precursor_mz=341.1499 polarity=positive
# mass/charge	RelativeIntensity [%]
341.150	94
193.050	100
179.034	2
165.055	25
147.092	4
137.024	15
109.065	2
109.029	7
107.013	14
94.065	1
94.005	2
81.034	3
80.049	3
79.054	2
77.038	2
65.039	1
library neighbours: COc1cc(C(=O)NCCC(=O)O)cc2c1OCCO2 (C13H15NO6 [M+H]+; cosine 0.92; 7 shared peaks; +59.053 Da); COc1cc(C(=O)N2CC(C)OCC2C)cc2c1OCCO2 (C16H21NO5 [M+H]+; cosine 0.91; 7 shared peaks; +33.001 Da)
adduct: [M+H]+
formula: C19H20N2O4
precursor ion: C19H21N2O4+
smiles: COc1cc(C(=O)N2CCCC2c2ccncc2)cc2c1OCCO2
instrument: Bruker timsTOF Pro 2
collision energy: stepped 20/40/60 eV
ccs: 190.3
